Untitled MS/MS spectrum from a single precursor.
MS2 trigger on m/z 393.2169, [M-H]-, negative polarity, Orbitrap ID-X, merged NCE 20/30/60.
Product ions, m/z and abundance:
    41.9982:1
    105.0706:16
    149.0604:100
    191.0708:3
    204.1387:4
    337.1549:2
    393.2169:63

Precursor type [M-H]-; M(neutral) = 393.2169 + 1.0073 = 394.2242 Da.
5 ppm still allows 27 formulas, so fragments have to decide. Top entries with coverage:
C17H27FN8O2 +0.2 ppm, 96%
C19H30F4N2O2 -0.4 ppm, 96%
C14H28F2N8O3 -2.7 ppm, 97%
C24H30N2O3 -3.7 ppm, 100%
C15H32FN6O3P -4.0 ppm, 97%
Coverage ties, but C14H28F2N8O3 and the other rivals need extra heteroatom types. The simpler C24H30N2O3 is right (-3.7 ppm; RDBE 11).
Fragment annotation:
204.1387 C13H18NO-, loss of C11H11NO2
149.0604 C9H9O2-, loss of C15H20N2O
105.0706 C8H9-, loss of C16H20N2O3
What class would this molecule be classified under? 1-benzopyrans
Verdict: chromafenozide, formula C24H30N2O3, SMILES Cc1cc(C)cc(C(=O)N(NC(=O)c2ccc3c(c2C)CCCO3)C(C)(C)C)c1.
